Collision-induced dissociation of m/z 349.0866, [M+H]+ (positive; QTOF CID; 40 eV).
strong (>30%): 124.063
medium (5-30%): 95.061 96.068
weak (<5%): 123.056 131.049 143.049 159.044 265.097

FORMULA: C16H16N2O5S
GROUPS: carboxylic acid, phenol, aniline nitrogen, sulfonamide, benzene ring, pyridine
SMILES: Cc1ccc(NS(=O)(=O)c2cc(C(=O)O)cc3c2CCC3)c(O)n1
